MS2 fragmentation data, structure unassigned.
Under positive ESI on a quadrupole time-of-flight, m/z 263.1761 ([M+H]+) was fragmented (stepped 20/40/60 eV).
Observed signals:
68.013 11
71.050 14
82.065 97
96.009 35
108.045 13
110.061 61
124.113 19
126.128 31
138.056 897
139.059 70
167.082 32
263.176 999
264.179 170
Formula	C15H22N2O2
Groups	amide; pyrrolidine
Smiles	CC(C)c1ocnc1C(=O)N1CC2CCCCC2C1
